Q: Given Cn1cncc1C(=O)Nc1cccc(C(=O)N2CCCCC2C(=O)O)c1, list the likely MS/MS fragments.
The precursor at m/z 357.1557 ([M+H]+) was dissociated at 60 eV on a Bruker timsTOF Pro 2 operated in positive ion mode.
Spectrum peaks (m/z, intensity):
             n      ProductMz  Intensity (%)
             1         81.045              6
             2         90.034              5
             3        109.040            100
             4        118.029              3
             5        131.061              7
             6        132.045              3
             7        145.077              3
             8        146.024              6
             9        159.055              4
            10        173.072              6
            11        200.082              8
            12        228.077              4
CCS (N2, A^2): 183.8
